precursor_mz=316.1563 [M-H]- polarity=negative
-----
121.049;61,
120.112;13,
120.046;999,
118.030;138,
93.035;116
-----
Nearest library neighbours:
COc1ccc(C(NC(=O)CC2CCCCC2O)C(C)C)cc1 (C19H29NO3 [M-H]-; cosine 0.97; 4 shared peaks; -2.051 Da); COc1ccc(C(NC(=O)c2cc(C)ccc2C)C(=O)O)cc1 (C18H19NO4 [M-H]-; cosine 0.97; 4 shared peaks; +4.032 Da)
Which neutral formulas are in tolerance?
C10H25ClFN5O3 (+1.8 ppm), C18H23NO4 (+2.7 ppm), C12H24N5O3P (+6.0 ppm), C9H22F3N7S (+8.3 ppm); 25 CHNOPSFCl formulas within 10 ppm
Molecular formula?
C18H23NO4
Main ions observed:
120.046 C7H6NO-, 118.030 C7H4NO-, 93.035 C6H5O-
Canonical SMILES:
O=C(O)C1(C(=O)NCc2ccc(OC3CCCCC3)cc2)CC1
Which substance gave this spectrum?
1-({[4-(cyclohexyloxy)phenyl]methyl}carbamoyl)cyclopropane-1-carboxylic acid
Instrument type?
Bruker timsTOF Pro 2
CE:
60 eV
Collision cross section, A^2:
193.9
